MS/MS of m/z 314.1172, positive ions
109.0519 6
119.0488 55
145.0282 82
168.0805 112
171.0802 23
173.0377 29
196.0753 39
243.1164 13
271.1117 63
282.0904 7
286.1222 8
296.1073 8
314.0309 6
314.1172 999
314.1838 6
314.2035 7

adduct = [M+H]+
candidate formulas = C21H15NO2 (-1.1 ppm), C12H17FN5O2P (-1.5 ppm), C11H24NO5PS (-4.3 ppm), C10H17F2N3O6 (+4.4 ppm); 24 CHNOPSFCl formulas within 5 ppm
formula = C21H15NO2
precursor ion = C21H16NO2+
fragments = 196.0753 C13H10NO+, 168.0805 C12H10N+, 145.0282 C9H5O2+, 119.0488 C8H7O+
groups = amide; benzene ring; furan
smiles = c12ccc(NC(=O)c3cc4ccccc4o3)c3cccc(c13)CC2
instrument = Orbitrap ID-X
collision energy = NCE 20
